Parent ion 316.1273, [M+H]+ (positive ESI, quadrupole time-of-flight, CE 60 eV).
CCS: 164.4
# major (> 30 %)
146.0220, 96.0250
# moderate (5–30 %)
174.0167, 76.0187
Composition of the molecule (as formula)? C14H16F3N3O2. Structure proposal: NC(=O)C1CCCC(NC(=O)c2cccnc2C(F)(F)F)C1. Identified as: N-(3-carbamoylcyclohexyl)-2-(trifluoromethyl)pyridine-3-carboxamide.
